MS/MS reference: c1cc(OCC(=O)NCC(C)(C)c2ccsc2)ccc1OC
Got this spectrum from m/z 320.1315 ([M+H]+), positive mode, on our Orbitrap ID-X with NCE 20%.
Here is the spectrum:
```text
72.081 (I=14) C4H10N+
97.010 (I=17)
137.060 (I=59) C8H9O2+
139.057 (I=100) C8H11S+
165.055 (I=8) C9H9O3+
182.081 (I=83) C9H12NO3+
236.128 (I=19) C13H18NO3+
320.132 (I=58) C17H22NO3S+
```
